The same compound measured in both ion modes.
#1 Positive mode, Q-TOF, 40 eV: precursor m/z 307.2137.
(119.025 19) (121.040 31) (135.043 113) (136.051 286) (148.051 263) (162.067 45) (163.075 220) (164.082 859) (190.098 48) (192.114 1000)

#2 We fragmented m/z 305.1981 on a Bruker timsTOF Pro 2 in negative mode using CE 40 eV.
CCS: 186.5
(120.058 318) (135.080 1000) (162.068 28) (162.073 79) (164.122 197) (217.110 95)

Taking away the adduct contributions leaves 306.2064 from 307.2137 as [M+H]+; 306.2054 from 305.1981 as [M-H]-.
What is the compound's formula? C16H26N4O2. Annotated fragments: from the [M+H]+ precursor, 192.114 C10H14N3O+, 190.098 C10H12N3O+, 164.082 C8H10N3O+, 148.051 C7H6N3O+, 136.051 C6H6N3O+. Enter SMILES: CCN(CC)c1ccc(NC(=O)N2CC(C)OC(C)C2)cn1.
